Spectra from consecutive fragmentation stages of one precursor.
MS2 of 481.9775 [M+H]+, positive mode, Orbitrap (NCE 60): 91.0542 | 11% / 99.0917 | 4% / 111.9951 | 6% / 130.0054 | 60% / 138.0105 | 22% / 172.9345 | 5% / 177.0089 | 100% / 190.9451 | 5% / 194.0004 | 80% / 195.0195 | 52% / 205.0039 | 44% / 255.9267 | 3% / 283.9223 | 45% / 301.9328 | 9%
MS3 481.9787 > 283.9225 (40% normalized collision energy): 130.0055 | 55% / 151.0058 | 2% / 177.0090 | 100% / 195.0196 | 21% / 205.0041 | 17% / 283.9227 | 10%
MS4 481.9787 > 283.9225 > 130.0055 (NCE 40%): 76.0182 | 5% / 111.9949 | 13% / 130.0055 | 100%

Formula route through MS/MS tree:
C18H15BrCl2N5O2+ -(C9H11ClN2O)-> C9H4BrClN3O+
Formula: C18H14BrCl2N5O2
Class: Organoheterocyclic compounds > Pyridines and derivatives > Pyrazolylpyridines
Name: Chlorantraniliprole
Smiles: CNC(=O)c1cc(Cl)cc(C)c1NC(=O)c1cc(Br)nn1-c1ncccc1Cl
